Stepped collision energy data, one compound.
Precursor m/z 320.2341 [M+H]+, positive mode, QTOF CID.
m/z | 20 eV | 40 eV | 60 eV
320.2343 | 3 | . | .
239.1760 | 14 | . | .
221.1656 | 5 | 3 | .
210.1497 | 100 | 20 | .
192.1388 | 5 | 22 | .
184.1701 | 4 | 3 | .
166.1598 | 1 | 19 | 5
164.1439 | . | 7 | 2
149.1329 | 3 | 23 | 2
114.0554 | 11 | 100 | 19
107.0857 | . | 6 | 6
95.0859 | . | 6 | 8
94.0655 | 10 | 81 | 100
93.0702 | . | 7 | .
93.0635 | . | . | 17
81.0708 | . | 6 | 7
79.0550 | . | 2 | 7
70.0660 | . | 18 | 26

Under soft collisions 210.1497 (C12H20NO2+) leads; under hard collisions 94.0655 (C6H8N+) leads.
fragments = 239.1760 C13H23N2O2+; 210.1497 C12H20NO2+; 192.1388 C12H18NO+; 166.1598 C11H20N+; 149.1329 C11H17+; 94.0655 C6H8N+; 70.0660 C4H8N+
formula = C18H29N3O2
smiles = CC1CCC(O)C(C2CCCN2C(=O)NCc2cccn2C)C1
